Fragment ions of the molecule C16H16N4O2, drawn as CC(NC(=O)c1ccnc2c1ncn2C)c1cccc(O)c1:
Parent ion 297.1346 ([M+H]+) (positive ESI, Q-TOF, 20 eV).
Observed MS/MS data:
mass | Relative (%) | ion
121.0651 | 73 | C8H9O+
160.0509 | 35 | C8H6N3O+
177.0776 | 100 | C8H9N4O+
Collision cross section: 176.4
